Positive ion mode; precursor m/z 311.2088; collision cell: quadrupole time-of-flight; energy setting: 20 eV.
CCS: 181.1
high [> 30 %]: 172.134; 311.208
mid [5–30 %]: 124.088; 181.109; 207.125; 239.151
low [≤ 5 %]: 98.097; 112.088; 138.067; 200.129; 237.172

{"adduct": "[M+H]+", "precursor_ion": "C15H27N4O3+", "fragments": "239.151 C11H19N4O2+; 181.109 C8H13N4O+; 172.134 C9H18NO2+", "formula": "C15H26N4O3", "groups": "amide; methoxy; tertiary amine; morpholine; pyrazole", "smiles": "COCC1CN(CC(=O)Nc2cc(C)nn2C)CC(C)(C)O1"}
